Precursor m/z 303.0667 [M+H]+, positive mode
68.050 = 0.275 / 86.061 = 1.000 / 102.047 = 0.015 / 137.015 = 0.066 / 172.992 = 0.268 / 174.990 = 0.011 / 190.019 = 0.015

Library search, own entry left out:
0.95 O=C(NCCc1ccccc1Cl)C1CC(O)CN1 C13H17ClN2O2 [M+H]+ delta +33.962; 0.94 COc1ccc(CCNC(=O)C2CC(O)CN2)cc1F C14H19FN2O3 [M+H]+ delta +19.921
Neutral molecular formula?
C13H16Cl2N2O2
Parent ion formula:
C13H17Cl2N2O2+
Can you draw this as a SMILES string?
O=C(NCCc1cccc(Cl)c1Cl)C1CC(O)CN1
Exam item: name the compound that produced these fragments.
N-[2-(2,3-dichlorophenyl)ethyl]-4-hydroxypyrrolidine-2-carboxamide
Which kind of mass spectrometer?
Bruker timsTOF Pro 2
CE:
40 eV
CCS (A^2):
163.2
